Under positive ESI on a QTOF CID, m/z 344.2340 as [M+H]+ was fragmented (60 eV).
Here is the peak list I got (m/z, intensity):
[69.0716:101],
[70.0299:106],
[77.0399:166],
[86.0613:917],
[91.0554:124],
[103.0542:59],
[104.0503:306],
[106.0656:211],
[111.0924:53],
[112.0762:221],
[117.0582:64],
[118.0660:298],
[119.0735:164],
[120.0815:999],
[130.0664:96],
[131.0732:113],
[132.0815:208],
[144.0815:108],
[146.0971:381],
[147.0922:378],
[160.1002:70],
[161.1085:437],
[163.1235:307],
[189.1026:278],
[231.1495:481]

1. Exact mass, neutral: 343.2260
2. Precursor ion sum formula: C20H30N3O2+
3. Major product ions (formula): 231.1495 C14H19N2O+, 161.1085 C10H13N2+, 146.0971 C10H12N+, 120.0815 C8H10N+, 86.0613 C4H8NO+
4. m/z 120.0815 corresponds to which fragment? C8H10N+
5. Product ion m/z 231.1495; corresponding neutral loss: C6H11NO
6. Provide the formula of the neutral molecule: C20H29N3O2
7. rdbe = 8
8. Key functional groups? amide, aniline nitrogen, benzene ring, piperazine
9. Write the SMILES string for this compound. O=C(NCCCC(=O)N1CCN(c2ccccc2)CC1)C1CCCC1
